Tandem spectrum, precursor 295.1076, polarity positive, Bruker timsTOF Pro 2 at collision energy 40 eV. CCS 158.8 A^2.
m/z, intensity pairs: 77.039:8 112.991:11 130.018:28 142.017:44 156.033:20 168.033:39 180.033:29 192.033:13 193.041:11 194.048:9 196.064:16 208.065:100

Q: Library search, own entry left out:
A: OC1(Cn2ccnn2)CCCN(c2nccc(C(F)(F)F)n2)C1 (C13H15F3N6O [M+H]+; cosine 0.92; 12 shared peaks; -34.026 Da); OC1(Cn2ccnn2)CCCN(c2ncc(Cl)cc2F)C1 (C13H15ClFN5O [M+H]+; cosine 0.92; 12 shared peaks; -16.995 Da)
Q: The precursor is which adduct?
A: [M+H]+
Q: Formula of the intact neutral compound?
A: C12H15ClN6O
Q: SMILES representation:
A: OC1(Cn2ccnn2)CCCN(c2ncc(Cl)cn2)C1
